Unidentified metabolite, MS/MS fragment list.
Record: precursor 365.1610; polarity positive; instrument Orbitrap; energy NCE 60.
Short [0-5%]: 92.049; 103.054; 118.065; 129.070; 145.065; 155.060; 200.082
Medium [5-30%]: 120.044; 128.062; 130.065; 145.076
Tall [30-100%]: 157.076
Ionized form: [M+H]+
Chemical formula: C20H20N4O3
Compound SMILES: CCOC(=O)c1ccc(NC(=O)NCc2ccc(-n3cccn3)cc2)cc1
